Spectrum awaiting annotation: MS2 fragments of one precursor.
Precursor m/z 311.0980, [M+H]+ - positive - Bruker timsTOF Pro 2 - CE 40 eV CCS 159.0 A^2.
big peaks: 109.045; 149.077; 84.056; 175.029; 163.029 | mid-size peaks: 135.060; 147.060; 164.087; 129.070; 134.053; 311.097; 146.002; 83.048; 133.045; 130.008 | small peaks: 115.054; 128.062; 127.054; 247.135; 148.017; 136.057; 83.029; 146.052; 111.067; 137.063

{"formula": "C13H15FN4O2S", "name": "3-{[3-(3-fluorophenyl)pyrrolidin-1-yl]sulfonyl}-4-methyl-4H-1,2,4-triazole", "smiles": "Cn1cnnc1S(=O)(=O)N1CCC(c2cccc(F)c2)C1"}
